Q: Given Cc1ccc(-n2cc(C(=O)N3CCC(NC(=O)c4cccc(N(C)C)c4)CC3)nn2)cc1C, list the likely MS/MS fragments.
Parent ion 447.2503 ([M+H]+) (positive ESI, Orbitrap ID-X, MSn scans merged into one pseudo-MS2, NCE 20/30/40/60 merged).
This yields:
42.0338: 159 (C2H4N+) | 56.0494: 199 (C3H6N+) | 77.0385: 195 (C6H5+) | 82.0649: 341 (C5H8N+) | 84.0807: 471 (C5H10N+) | 106.0650: 151 (C7H8N+) | 120.0806: 625 (C8H10N+) | 121.0884: 147 (C8H11N+) | 130.0650: 184 (C9H8N+) | 148.0755: 673 (C9H10NO+) | 159.0677: 137 (C10H9NO+) | 172.0757: 349 (C11H10NO+) | 174.0913: 999 (C11H12NO+) | 230.1652: 641 (C14H20N3+) | 255.1491: 304 | 447.2500: 388 (C25H31N6O2+)
